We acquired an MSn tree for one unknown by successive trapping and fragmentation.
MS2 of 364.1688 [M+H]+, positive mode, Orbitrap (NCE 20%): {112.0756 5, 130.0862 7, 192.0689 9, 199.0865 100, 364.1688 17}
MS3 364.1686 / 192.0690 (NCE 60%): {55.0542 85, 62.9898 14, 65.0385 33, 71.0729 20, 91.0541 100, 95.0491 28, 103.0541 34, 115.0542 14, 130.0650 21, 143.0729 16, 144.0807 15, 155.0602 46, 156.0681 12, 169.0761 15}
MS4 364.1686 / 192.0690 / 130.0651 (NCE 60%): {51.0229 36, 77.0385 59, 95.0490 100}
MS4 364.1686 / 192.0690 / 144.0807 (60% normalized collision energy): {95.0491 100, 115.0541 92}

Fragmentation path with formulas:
C18H26N3O3S+, minus C11H12N2 gives C7H14NO3S+
formula: C18H25N3O3S
smiles: Cc1ccccc1-n1ncc(C(=O)N(C)CC(C)(C)S(C)(=O)=O)c1C
